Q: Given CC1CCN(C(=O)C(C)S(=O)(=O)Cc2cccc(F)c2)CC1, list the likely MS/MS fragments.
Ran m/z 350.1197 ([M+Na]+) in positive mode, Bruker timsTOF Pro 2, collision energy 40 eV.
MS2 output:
83.049 ... 140 = C5H7O+, 120.079 ... 999 = C6H11NNa+, 126.127 ... 75 = C8H16N+, 148.075 ... 420, 166.087 ... 85, 176.107 ... 65, 177.113 ... 440, 350.125 ... 60
CCS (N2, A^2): 180.5
